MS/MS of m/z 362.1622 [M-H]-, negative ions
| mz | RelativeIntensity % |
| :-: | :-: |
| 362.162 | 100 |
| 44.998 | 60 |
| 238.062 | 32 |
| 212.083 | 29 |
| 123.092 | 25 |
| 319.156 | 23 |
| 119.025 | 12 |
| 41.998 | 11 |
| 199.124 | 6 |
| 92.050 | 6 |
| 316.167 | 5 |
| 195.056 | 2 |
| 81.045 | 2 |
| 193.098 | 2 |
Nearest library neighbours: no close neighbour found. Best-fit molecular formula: C20H21N5O2. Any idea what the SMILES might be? CC(C)(C)c1cc(C(=O)Nc2cccc(C(=O)Nc3ccncc3)c2)n[nH]1. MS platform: Orbitrap ID-X. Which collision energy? stepped or merged NCE 20/30/45/60.
